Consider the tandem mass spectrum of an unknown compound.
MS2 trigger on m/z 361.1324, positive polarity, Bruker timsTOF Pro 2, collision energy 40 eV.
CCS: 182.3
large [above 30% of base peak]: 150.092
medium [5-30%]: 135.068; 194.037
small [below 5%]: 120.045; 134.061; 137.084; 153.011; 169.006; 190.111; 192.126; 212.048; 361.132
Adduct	[M+H]+
Formula	C19H21ClN2O3
Smiles	COc1ccccc1N1CCN(Cc2c(Cl)cccc2C(=O)O)CC1
Name	3-chloro-2-{[4-(2-methoxyphenyl)piperazin-1-yl]methyl}benzoic acid
